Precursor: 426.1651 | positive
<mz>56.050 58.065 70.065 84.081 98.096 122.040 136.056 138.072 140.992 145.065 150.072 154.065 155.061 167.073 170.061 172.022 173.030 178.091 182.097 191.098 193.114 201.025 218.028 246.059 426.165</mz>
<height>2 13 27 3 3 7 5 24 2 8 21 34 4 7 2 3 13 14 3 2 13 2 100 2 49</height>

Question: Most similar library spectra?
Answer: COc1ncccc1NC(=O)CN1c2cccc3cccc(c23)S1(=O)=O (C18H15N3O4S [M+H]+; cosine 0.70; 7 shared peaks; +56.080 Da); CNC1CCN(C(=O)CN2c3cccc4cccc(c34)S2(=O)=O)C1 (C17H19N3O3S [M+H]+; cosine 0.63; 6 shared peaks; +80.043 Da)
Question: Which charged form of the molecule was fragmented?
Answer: [M+H]+
Question: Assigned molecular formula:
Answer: C23H24FN3O2S
Question: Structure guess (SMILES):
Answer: O=S1(=O)c2cccc3cccc(c23)N1CCCN1CCN(c2ccc(F)cc2)CC1
Question: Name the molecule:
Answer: Fananserin
Question: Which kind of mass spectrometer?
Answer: Orbitrap ID-X
Question: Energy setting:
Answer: NCE 20/60 merged
